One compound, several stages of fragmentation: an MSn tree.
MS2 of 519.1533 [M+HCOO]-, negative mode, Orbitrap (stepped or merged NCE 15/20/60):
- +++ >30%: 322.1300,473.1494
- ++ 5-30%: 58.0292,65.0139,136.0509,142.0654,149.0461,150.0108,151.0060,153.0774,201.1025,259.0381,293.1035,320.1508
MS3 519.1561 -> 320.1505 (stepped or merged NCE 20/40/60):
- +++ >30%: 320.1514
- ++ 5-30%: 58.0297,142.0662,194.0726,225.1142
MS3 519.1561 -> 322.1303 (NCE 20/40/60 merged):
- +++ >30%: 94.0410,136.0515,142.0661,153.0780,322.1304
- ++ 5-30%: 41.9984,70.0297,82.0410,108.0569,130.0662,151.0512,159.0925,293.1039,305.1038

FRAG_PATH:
C26H24ClN6O4- -(C9H8ClNO2)-> C17H16N5O2-
FORMULA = C25H23ClN6O2
NAME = 4-[7-(4-CHLOROPHENYL)-8-OXO-7H,8H-[1,2,4]TRIAZOLO[4,3-A]PYRAZIN-3-YL]-N-[2-(1H-INDOL-3-YL)ETHYL]BUTANAMIDE
SMILES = O=C(CCCc1nnc2c(=O)n(-c3ccc(Cl)cc3)ccn12)NCCc1c[nH]c2ccccc12
